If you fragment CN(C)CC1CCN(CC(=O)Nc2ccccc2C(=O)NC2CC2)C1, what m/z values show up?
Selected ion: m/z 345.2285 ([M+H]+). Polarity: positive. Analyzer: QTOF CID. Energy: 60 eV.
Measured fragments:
TALL: 98.0975, 96.0817
MEDIUM: 132.0451, 94.0659, 83.0736
SHORT: 81.0584, 80.0508, 84.0813, 82.0664
